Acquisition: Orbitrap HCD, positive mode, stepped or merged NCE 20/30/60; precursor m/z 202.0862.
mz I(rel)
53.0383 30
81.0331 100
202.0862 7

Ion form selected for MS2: [M+H-H2O]+. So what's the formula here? C12H13NO3. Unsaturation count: 7. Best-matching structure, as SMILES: O=C(O)c1cc(C)n(Cc2ccco2)c1C.
